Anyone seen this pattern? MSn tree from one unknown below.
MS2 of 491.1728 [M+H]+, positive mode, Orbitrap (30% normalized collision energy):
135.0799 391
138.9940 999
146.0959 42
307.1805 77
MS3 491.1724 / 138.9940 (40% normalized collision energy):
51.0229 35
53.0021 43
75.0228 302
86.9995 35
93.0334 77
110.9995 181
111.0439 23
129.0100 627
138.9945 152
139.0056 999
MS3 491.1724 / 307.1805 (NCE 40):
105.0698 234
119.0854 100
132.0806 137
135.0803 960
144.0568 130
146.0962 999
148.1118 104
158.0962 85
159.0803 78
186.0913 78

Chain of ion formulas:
C28H28ClN2O4+, minus C21H24N2O3 gives C7H4ClO+
C28H28ClN2O4+, minus C8H5ClO3 gives C20H23N2O+
Q: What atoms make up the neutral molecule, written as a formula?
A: C28H27ClN2O4
Q: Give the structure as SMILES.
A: CCc1ccc(N2C(=O)CC(N(CCc3ccc(OC)cc3)C(=O)c3ccc(Cl)cc3)C2=O)cc1
